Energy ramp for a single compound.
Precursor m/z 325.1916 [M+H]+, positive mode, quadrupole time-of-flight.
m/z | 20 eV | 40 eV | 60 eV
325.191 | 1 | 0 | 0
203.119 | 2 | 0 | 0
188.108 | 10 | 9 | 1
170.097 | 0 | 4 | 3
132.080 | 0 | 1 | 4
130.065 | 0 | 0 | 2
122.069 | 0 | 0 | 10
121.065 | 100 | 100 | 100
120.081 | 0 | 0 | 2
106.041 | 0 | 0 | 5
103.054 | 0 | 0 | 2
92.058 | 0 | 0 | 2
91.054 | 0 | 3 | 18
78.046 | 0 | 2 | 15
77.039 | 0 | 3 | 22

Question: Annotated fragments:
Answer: 188.108 C12H14NO+, 121.065 C8H9O+, 91.054 C7H7+, 78.046 C6H6+, 77.039 C6H5+
Question: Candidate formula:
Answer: C20H24N2O2
Question: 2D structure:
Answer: COc1ccc(CNC(C)c2cccc(N3CCCC3=O)c2)cc1
